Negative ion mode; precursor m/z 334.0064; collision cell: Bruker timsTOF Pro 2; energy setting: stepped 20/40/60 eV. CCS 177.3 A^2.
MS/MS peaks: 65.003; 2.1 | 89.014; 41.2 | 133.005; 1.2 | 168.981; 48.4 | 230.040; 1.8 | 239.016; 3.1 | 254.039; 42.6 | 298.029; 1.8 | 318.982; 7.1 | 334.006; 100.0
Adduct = [M-H]-
Fragments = 318.982 C13H6ClN3O3S-; 254.039 C13H8N3OS-
Neutral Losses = CH3 (a methyl radical) to 318.982
Formula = C14H10ClN3O3S
Groups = amide, methoxy, benzene ring, furan, aryl chloride
Smiles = COc1ccc(-c2nsc(NC(=O)c3ccoc3Cl)n2)cc1
